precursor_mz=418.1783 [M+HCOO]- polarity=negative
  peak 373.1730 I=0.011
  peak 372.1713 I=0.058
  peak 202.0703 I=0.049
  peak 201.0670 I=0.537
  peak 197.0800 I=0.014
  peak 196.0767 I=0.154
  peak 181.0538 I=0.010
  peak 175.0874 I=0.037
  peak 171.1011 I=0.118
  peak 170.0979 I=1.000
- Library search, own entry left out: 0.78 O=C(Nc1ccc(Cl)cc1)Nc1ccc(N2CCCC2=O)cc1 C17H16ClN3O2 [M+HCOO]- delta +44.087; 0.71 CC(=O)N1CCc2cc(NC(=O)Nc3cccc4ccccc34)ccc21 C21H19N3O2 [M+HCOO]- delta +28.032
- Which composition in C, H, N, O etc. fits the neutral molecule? C23H23N3O2
- Which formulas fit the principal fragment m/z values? 372.1713 C23H22N3O2-; 201.0670 C11H9N2O2-; 196.0767 C13H10NO-; 175.0874 C10H11N2O-; 170.0979 C12H12N-
- Molecular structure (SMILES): Cc1nc2ccccc2c(C)c1CC(=O)N1Cc2ccccc2CC1C(N)=O
- Assigned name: 2-[2-(2,4-dimethylquinolin-3-yl)acetyl]-1,2,3,4-tetrahydroisoquinoline-3-carboxamide
- Instrument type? Bruker timsTOF Pro 2
- Energy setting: stepped 20/40/60 eV
- CCS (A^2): 204.5
